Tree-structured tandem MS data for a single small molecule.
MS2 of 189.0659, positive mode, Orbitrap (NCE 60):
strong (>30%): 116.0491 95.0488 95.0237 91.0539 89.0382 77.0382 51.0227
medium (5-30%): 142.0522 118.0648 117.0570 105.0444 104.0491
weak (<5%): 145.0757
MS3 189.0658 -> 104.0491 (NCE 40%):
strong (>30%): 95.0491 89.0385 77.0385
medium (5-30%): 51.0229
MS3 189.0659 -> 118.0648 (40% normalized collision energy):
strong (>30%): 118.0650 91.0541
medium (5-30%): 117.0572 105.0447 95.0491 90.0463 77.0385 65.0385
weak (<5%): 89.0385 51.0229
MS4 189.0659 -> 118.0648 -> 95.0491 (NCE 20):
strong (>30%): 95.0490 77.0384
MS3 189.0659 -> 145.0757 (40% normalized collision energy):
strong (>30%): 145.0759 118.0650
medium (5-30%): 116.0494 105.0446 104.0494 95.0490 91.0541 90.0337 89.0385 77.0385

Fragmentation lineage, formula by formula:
C10H9N2O2+ -(CO2)-> C9H9N2+
Adduct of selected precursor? [M+H]+
Which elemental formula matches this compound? C10H8N2O2
Proposed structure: O=C(O)c1ccnn1-c1ccccc1
